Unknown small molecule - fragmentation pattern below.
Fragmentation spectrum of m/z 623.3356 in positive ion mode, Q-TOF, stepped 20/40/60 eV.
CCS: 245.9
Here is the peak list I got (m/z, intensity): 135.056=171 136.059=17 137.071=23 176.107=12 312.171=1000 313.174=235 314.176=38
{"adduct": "[2M+H]+", "formula": "C18H21N3O2", "smiles": "CNc1ccc(C(=O)N2CCc3cccc(OC)c3CC2)cn1"}
